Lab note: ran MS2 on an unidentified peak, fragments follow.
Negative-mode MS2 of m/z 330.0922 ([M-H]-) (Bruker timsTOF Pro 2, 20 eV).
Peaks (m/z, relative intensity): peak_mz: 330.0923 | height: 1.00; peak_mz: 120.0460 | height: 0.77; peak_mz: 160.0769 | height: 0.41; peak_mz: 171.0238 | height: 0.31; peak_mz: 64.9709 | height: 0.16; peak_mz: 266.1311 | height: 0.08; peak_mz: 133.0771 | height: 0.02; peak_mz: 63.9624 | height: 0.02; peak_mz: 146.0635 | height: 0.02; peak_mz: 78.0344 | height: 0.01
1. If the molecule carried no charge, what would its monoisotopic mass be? 331.0991
2. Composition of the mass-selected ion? C16H16N3O3S-
3. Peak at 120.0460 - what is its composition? C7H6NO-
4. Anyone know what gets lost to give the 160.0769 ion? C6H6N2O2S
5. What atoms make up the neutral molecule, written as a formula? C16H17N3O3S
6. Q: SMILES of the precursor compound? O=S(=O)(NCc1cccnc1)C1CN(C(=O)c2ccccc2)C1
